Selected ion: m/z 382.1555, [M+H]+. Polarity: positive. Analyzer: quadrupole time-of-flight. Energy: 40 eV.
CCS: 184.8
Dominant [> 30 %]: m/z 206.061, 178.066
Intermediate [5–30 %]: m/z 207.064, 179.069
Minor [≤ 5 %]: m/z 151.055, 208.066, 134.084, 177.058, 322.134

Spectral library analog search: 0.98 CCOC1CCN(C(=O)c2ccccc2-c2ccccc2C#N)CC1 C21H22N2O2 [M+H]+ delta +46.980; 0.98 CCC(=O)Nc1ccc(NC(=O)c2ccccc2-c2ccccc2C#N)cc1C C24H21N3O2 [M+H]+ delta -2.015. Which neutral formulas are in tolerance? C24H19N3O2 (+1.3 ppm), C21H20FN3O3 (-1.7 ppm), C9H26ClFN7O4P (+6.8 ppm); 97 CHNOPSFCl formulas within 10 ppm. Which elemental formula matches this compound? C24H19N3O2. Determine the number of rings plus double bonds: 17. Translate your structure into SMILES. CC(=O)N1CCc2cc(NC(=O)c3ccccc3-c3ccccc3C#N)ccc21.
